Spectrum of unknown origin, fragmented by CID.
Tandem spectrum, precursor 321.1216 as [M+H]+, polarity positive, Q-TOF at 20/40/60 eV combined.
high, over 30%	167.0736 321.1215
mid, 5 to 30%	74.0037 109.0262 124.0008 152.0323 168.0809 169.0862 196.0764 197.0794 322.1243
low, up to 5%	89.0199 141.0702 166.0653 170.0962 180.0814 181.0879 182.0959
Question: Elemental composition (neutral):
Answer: C17H15F3N2O
Question: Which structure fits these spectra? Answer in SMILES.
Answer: Cc1c(C(=O)N2CCC2C(F)(F)F)cccc1-c1ccccn1
